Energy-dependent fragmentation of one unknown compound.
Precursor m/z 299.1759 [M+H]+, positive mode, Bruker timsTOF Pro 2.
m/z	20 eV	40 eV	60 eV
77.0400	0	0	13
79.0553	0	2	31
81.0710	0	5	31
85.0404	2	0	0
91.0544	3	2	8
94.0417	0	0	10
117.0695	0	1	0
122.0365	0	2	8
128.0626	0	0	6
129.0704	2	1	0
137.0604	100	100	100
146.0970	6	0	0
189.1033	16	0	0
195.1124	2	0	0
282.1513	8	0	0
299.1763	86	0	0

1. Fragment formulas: 189.1033 C11H13N2O+; 137.0604 C8H9O2+; 81.0710 C6H9+; 79.0553 C6H7+; 77.0400 C6H5+
2. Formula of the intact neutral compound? C18H22N2O2
3. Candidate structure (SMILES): CCc1oc(C(=O)N2CC(N)C(c3ccccc3)C2)cc1C
